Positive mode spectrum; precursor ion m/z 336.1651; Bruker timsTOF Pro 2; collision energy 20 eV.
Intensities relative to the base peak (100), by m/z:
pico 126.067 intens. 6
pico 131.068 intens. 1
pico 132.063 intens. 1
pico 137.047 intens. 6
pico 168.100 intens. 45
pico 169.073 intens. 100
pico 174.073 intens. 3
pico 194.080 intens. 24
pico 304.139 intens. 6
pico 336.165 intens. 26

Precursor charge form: [M+H]+. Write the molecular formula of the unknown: C13H20F3N5O2. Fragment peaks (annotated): 304.139 C12H17F3N5O+, 194.080 C8H11F3NO+, 169.073 C6H9N4O2+, 168.100 C7H13F3N+. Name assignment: N-{[5-(methoxymethyl)-4H-1,2,4-triazol-3-yl]methyl}-2-methyl-3-(trifluoromethyl)piperidine-1-carboxamide. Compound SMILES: [nH]1c(CNC(=O)N2CCCC(C(F)(F)F)C2C)nnc1COC.
